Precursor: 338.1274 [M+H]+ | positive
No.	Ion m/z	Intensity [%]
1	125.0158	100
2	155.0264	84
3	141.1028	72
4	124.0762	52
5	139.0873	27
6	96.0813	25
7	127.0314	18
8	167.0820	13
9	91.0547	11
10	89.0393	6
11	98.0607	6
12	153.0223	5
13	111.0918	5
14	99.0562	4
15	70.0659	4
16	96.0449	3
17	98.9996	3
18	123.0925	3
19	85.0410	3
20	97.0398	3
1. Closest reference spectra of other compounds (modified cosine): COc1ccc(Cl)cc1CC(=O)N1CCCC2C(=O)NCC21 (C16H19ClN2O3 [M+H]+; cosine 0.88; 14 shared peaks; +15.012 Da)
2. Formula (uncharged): C16H20ClN3O3
3. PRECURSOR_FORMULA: C16H21ClN3O3+
4. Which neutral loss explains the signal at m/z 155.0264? C8H13N3O2
5. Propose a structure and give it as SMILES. COc1ccc(Cl)cc1CNC(=O)N1CCCC2C(=O)NCC21
6. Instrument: Bruker timsTOF Pro 2
7. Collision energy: 40 eV
8. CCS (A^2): 182.7
